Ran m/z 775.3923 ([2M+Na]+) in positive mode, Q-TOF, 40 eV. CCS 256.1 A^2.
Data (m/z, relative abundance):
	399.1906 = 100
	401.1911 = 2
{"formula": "C21H24N6O", "fragments": "399.1906 C21H24N6NaO+"}
